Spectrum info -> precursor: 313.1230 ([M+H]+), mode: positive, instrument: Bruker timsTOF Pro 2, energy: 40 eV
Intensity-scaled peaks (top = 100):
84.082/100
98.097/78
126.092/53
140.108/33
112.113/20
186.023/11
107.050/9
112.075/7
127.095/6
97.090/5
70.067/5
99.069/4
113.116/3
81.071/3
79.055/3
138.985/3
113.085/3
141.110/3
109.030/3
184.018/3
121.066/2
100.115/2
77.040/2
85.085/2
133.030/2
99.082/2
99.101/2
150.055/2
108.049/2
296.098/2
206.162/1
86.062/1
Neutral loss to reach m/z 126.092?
C7H9NO3S
Diagnostic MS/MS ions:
84.082 = tetrahydropyridinium (piperidine type)
Candidate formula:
C14H20N2O4S
Structure, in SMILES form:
CC1CCCCN1C(=O)COc1ccc(S(N)(=O)=O)cc1
Record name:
4-[2-(2-methylpiperidin-1-yl)-2-oxoethoxy]benzene-1-sulfonamide
